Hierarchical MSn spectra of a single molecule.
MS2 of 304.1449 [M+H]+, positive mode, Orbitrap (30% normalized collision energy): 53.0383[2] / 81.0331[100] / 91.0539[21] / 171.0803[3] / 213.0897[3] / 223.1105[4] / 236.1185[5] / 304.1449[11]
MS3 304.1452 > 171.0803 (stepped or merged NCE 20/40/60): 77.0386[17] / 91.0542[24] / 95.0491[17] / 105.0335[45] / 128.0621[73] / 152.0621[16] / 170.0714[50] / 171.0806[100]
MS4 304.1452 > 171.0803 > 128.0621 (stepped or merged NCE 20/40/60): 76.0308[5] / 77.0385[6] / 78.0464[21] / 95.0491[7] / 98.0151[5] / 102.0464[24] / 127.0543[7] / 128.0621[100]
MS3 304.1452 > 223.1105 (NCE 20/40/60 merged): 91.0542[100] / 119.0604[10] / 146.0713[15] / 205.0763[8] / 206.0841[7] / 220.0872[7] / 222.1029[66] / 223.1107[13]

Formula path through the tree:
C19H18N3O+ -(C5H5O)-> C14H13N3+
{"formula": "C19H17N3O", "class": "Organoheterocyclic compounds > Benzimidazoles", "smiles": "c1ccc(Cn2c(NCc3ccco3)nc3ccccc32)cc1"}
